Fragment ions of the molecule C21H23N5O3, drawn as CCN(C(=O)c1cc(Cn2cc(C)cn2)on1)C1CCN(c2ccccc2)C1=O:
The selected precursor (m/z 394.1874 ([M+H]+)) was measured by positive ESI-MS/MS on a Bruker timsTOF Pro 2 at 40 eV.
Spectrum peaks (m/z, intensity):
82.0650 (6), 84.0809 (29), 98.0602 (25), 104.0497 (8), 106.0655 (19), 132.0449 (15), 132.0810 (21), 160.0763 (56), 175.0872 (8), 203.1185 (100)
CCS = 183.2
